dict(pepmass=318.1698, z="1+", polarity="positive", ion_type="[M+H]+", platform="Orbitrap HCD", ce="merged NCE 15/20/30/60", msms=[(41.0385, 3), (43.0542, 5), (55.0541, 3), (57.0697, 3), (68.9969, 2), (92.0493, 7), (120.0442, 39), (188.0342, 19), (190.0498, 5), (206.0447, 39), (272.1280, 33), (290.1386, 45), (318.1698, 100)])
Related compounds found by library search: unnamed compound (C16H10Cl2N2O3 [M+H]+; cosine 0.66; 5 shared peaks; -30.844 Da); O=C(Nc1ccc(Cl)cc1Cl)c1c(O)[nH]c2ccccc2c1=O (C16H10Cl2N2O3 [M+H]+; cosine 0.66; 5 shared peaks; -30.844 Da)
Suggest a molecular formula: C18H23NO4
State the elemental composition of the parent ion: C18H24NO4+
Write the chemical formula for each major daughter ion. 290.1386 C16H20NO4+, 272.1280 C16H18NO3+, 206.0447 C10H8NO4+, 190.0498 C10H8NO3+, 188.0342 C10H6NO3+, 57.0697 C4H9+, 55.0541 C4H7+, 43.0542 C3H7+
Identify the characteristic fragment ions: 57.0697 = butyl cation
Which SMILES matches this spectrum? CCCCCCn1c(=O)c(C(=O)OCC)c(O)c2ccccc21
Identified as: Ethyl 1-hexyl-4-hydroxy-2-oxo-1,2-dihydro-3-quinolinecarboxylate
